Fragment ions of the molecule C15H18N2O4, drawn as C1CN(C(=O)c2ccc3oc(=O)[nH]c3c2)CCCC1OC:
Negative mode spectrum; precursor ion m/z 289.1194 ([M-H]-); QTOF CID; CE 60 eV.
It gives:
133.0166	1.00
189.0302	0.17
159.0203	0.07
203.0460	0.05
257.0933	0.04
90.0103	0.03
187.0155	0.03
201.0298	0.02
160.0404	0.02
177.0301	0.02
CCS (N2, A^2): 184.1
